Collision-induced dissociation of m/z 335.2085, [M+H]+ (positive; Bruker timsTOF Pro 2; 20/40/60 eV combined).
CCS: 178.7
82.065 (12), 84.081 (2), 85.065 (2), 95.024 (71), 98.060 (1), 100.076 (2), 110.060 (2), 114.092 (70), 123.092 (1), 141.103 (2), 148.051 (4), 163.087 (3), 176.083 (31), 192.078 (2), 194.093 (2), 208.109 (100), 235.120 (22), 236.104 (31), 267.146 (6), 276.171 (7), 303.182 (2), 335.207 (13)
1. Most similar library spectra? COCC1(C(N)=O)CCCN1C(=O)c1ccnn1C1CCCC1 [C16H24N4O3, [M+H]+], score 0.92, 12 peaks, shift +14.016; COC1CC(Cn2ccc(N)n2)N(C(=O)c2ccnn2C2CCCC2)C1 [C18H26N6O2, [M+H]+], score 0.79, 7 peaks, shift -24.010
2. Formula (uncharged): C17H26N4O3
3. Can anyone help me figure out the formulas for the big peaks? 276.171 C15H22N3O2+; 236.104 C11H14N3O3+; 235.120 C11H15N4O2+; 208.109 C10H14N3O2+; 176.083 C9H10N3O+; 114.092 C6H12NO+; 95.024 C4H3N2O+; 82.065 C5H8N+
4. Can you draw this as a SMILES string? CNC(=O)C1(COC)CCCN1C(=O)c1ccnn1C1CCCC1
